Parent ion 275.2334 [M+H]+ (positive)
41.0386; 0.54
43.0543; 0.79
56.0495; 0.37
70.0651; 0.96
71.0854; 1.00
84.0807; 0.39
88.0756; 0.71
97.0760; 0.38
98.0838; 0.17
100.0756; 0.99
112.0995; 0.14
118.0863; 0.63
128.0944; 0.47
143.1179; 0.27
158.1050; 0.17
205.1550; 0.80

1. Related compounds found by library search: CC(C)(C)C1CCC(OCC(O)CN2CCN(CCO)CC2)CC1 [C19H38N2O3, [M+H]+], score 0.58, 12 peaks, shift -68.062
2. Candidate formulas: C14H30N2O3 (+1.8 ppm)
3. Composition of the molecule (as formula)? C14H30N2O3
4. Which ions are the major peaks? 205.1550 C9H21N2O3+; 100.0756 C5H10NO+; 71.0854 C5H11+; 70.0651 C4H8N+; 43.0543 C3H7+
5. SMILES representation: CC(C)(CC)OCC(O)CN1CCN(CCO)CC1
6. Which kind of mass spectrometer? Orbitrap ID-X
7. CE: NCE 60
